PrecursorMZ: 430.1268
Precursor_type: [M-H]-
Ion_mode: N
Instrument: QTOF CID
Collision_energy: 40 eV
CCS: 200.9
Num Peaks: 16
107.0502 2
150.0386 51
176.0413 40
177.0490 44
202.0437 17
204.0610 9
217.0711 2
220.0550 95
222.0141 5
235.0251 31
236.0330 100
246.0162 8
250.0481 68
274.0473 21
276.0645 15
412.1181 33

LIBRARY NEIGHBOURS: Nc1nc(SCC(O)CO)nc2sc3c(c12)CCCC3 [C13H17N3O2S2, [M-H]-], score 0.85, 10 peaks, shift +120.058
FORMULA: C21H25N3O3S2
RDBE: 11
SMILES: COc1ccc(COCC(O)CSc2nc(N)c3c4c(sc3n2)CCCC4)cc1
